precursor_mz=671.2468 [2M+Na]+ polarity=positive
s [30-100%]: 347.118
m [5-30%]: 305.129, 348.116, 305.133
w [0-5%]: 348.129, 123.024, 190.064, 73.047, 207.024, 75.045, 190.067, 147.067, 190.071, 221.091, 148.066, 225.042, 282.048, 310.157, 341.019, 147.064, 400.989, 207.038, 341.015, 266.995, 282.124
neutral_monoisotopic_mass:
324.1285
Formula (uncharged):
C16H18F2N2O3
Substructure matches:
amide; benzene ring; morpholine; pyrrolidine; aryl fluoride
Output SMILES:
O=C(C1CC(F)CN1C(=O)c1ccccc1F)N1CCOCC1
Instrument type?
Bruker timsTOF Pro 2
CE:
60 eV
Collision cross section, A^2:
242.4
